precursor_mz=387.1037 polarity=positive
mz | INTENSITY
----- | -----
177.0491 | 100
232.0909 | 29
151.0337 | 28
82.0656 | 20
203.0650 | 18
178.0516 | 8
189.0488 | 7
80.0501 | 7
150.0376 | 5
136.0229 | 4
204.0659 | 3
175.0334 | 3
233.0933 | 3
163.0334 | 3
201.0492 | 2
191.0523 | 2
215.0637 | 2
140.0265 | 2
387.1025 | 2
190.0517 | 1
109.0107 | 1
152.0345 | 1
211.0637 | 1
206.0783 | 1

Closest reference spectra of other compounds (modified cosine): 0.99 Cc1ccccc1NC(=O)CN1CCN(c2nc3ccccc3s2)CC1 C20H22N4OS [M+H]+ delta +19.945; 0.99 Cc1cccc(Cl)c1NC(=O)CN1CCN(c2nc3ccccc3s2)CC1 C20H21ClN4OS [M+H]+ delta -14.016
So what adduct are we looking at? [M+H]+
Formula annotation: C19H19ClN4OS
Any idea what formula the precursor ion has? C19H20ClN4OS+
Interpreted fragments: 232.0909 C12H14N3S+; 189.0488 C10H9N2S+; 136.0229 C7H6NS+; 82.0656 C5H8N+; 80.0501 C5H6N+
Canonical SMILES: C1CN(c2nc3ccccc3s2)CCN1CC(=O)Nc1ccccc1Cl
Can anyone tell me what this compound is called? 2-[4-(1,3-benzothiazol-2-yl)piperazin-1-yl]-N-(2-chlorophenyl)acetamide
Instrument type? Bruker timsTOF Pro 2
Which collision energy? 40 eV
Collision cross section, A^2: 193.3
